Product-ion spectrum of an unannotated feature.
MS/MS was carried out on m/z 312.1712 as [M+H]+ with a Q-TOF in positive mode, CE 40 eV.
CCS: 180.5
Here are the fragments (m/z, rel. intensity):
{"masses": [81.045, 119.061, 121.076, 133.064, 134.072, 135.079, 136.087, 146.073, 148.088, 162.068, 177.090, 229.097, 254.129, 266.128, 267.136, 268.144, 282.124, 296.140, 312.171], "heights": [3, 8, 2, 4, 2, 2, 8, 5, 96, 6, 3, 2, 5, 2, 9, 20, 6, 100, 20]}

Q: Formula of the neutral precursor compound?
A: C18H21N3O2
Q: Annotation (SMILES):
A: N1(c2ccnc(C3CC3)n2)CCc2cc(OC)c(OC)cc2C1
